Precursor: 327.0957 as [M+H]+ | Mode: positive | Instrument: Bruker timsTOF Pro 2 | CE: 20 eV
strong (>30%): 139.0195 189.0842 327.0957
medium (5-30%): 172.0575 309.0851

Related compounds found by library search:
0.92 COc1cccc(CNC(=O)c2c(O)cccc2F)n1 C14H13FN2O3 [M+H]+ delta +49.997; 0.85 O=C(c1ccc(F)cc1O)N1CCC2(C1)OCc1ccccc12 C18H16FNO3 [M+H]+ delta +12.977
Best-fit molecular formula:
C15H13F3N2O3
Give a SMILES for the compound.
O=C(NCc1cccc(OCC(F)F)n1)c1ccc(O)cc1F
